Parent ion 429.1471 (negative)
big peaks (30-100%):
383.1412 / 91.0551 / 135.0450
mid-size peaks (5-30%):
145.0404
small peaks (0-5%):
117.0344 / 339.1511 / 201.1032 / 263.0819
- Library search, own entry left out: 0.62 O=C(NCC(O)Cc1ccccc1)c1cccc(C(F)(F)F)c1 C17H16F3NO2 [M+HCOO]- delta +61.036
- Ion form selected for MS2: [M+HCOO]-
- Formula: C21H21FN2O4
- Label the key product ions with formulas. 383.1412 C21H20FN2O4-; 135.0450 C8H7O2-; 91.0551 C7H7-
- Predicted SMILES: c1(F)ccccc1C(=O)N1CCC(NC(=O)Cc2cccc(C(=O)O)c2)CC1
- MS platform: Orbitrap ID-X, MSn scans merged into one pseudo-MS2
- Collision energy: merged NCE 15/20/40/60
